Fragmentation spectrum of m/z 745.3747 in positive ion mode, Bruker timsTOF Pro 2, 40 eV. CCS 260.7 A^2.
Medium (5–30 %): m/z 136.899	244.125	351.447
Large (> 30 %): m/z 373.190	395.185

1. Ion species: [2M+H]+
2. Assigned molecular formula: C21H25FN2O3
